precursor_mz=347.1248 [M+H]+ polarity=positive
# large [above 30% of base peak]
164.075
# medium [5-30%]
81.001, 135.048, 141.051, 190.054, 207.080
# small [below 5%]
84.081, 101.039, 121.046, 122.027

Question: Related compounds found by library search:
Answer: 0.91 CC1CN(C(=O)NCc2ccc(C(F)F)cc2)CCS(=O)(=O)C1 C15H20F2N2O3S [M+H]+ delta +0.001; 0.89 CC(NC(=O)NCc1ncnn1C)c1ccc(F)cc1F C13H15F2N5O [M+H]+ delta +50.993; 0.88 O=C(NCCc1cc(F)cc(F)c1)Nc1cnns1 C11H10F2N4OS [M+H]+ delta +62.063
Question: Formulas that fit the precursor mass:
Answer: C17H18N2O6 (+3.0 ppm), C15H20F2N2O3S (+3.6 ppm), C13H28FO3PS2 (-7.6 ppm); 85 CHNOPSFCl formulas within 10 ppm
Question: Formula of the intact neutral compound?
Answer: C15H20F2N2O3S
Question: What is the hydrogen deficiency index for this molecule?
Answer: 6
Question: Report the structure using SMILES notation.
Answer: CC1CN(C(=O)NC(C)c2cccc(F)c2F)CCS(=O)(=O)C1
Question: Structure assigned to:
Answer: N-[1-(2,3-difluorophenyl)ethyl]-6-methyl-1,1-dioxo-1lambda6,4-thiazepane-4-carboxamide
Question: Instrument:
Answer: Bruker timsTOF Pro 2
Question: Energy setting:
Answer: 20/40/60 eV combined
Question: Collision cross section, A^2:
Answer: 172.1
